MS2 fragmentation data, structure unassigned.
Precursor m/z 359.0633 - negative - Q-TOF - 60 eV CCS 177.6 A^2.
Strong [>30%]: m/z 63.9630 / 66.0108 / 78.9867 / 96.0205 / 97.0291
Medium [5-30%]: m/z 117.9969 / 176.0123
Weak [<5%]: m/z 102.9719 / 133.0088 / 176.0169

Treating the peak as [M-H]- leaves a neutral of 359.0633 + 1.0073 = 360.0706 Da.
Of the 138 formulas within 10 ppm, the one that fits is C13H14F2N4O4S (+0.5 ppm, RDBE 8).
Annotated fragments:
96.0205 C3H2N3O-, loss of C10H11F2NO3S
78.9867 CH3O2S-, loss of C12H10F2N4O2
66.0108 C2N3-, loss of C11H13F2NO4S
63.9630 O2S-, loss of C13H13F2N4O2
Interpreted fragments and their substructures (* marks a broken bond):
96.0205 *Cc1noc(N*)n1
78.9867 *S(C)(=O)=O
Record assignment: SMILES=CS(=O)(=O)Cc1noc(NC(=O)NCCc2cc(F)ccc2F)n1; formula=C13H14F2N4O4S
